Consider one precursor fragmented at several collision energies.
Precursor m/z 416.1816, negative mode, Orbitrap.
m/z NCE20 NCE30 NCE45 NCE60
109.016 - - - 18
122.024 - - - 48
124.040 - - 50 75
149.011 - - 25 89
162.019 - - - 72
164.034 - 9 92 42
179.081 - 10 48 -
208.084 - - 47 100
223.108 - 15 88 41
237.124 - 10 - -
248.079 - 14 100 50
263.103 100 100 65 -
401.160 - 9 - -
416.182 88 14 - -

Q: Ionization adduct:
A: [M-H]-
Q: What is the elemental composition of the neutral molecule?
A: C21H27N3O6
Q: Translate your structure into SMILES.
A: COc1ccc(NC(=O)Cn2cc(OC)c(=O)cc2CN2CCOCC2)cc1OC
